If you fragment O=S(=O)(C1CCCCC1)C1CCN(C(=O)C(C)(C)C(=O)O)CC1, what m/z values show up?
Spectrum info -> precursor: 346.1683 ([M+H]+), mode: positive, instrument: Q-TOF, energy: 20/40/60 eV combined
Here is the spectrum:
m/z | rel_int (%) | assignment
--- | --- | ---
82.0661 | 6 | C5H8N+
83.0863 | 12 | C6H11+
84.0814 | 8 | C5H10N+
87.0451 | 5 | C4H7O2+
110.0604 | 2 | C6H8NO+
114.0379 | 3 | C5H8NS+
132.0484 | 30 | C5H10NOS+
133.0320 | 3 | C5H9O2S+
149.0635 | 12 | C6H13O2S+
150.0586 | 7 | C5H12NO2S+
152.1073 | 6 | C9H14NO+
153.1145 | 4 | C9H15NO+
180.1018 | 6 | C10H14NO2+
218.0865 | 3 | C9H16NO3S+
232.1374 | 13 | C11H22NO2S+
258.1168 | 49 | C12H20NO3S+
276.1266 | 3 | C12H22NO4S+
300.1636 | 29 | C15H26NO3S+
328.1589 | 100 | C16H26NO4S+
346.1692 | 21 | C16H28NO5S+
